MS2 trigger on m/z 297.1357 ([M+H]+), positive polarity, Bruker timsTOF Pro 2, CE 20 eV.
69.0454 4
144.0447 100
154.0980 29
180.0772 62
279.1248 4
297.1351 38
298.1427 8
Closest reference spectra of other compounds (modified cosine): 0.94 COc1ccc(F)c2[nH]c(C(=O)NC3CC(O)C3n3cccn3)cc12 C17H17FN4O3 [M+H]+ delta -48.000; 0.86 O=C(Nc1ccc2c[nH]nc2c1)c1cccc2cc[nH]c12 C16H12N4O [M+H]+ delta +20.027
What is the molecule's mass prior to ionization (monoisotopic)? 296.1273
Formula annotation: C16H16N4O2
Hydrogen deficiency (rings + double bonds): 11
Which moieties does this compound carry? amide, alcohol, benzene ring, indole, pyrazole
Propose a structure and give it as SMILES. O=C(NC1CC(O)C1n1cccn1)c1cc2ccccc2[nH]1
What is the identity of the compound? N-[(1S,2R,3R)-3-hydroxy-2-(1H-pyrazol-1-yl)cyclobutyl]-1H-indole-2-carboxamide
